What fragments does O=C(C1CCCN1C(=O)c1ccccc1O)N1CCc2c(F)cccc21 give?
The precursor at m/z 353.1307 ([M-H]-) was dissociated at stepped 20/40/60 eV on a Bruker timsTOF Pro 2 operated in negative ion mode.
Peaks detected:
Ion m/z | 134.0415 | 136.0556 | 144.0451 | 165.0233 | 172.0765
Int. | 58 | 100 | 34 | 4 | 48
CCS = 187.5
